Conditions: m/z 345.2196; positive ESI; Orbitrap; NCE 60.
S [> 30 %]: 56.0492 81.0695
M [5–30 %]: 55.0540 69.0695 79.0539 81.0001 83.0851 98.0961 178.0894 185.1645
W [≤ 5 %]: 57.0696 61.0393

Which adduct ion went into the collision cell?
[M+H]+
Label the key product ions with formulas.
98.0961 C6H12N+, 81.0695 C6H9+, 81.0001 CH5O2S+, 69.0695 C5H9+, 56.0492 C3H6N+
Product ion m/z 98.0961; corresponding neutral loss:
C11H21NO3S
Give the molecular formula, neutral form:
C17H32N2O3S
Substructure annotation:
urea
Structural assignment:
C1CC(NC(=O)NCCC2CCCCC2C)CC(S(C)(=O)=O)C1
